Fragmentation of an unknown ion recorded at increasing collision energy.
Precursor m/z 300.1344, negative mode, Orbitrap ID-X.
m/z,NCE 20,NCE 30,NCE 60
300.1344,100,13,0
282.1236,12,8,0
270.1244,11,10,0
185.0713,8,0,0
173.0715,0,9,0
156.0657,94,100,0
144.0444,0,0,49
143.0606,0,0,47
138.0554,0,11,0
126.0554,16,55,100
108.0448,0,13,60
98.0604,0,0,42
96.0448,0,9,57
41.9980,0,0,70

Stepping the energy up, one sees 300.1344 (C16H18N3O3-) lose its lead to 126.0554 (C6H8NO2-).
Adduct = [M-H]-
Fragments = 282.1236 C16H16N3O2-, 270.1244 C15H16N3O2-, 156.0657 C7H10NO3-, 144.0444 C9H6NO-, 143.0606 C9H7N2-, 138.0554 C7H8NO2-, 126.0554 C6H8NO2-, 108.0448 C6H6NO-
Formula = C16H19N3O3
Smiles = O=C(NCC(O)c1ccc(-n2cccn2)cc1)C1CCOC1
Name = N-{2-hydroxy-2-[4-(1H-pyrazol-1-yl)phenyl]ethyl}oxolane-3-carboxamide
